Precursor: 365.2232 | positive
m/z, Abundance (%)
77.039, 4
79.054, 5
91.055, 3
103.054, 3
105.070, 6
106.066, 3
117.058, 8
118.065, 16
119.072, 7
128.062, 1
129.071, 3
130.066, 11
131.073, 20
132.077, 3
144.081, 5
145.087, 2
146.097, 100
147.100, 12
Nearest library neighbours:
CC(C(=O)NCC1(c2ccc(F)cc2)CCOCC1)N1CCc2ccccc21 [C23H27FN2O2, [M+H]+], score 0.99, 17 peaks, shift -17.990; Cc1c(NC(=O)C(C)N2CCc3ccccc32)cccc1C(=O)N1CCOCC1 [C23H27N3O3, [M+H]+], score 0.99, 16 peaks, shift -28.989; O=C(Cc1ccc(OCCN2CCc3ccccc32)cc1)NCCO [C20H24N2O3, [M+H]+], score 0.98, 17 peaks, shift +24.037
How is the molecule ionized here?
[M+H]+
Molecular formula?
C23H28N2O2
Output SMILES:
CC(C(=O)NCC1(c2ccccc2)CCOCC1)N1CCc2ccccc21
MS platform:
Bruker timsTOF Pro 2
Energy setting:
60 eV
CCS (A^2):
191.6
